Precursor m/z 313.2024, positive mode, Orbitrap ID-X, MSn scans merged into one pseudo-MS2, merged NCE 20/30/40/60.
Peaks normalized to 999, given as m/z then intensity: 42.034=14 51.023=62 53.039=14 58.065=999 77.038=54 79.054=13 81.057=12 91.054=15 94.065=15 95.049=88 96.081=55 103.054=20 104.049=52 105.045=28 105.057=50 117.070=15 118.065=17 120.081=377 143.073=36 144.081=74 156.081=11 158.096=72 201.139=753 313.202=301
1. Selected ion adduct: [M+H]+
2. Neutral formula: C18H24N4O
3. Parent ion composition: C18H25N4O+
4. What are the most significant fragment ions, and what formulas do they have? 201.139 C13H17N2+, 120.081 C8H10N+, 58.065 C3H8N+
5. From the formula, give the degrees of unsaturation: 9
6. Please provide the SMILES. CC(C)c1noc(CN2CC3CN(c4ccccc4)CC3C2)n1
